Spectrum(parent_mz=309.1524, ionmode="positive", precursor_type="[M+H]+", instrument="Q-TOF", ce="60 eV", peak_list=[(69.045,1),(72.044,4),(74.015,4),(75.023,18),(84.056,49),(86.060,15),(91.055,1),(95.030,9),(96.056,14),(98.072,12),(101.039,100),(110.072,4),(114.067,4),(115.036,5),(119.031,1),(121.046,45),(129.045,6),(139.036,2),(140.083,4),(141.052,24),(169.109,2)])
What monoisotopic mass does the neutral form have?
308.1449
Proposed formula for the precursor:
C15H19F2N4O+
Determine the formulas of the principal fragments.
141.052 C8H7F2+; 84.056 C3H6N3+; 75.023 C6H3+
Write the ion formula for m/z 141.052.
C8H7F2+
Neutral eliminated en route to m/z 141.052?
C7H12N4O
What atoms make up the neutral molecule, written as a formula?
C15H18F2N4O
Calculate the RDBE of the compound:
8
Q: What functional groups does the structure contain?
tertiary amine, benzene ring, morpholine, aryl fluoride
Can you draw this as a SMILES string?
C(C)(c1ccc(F)cc1F)N1CCOC(c2nncn2C)C1
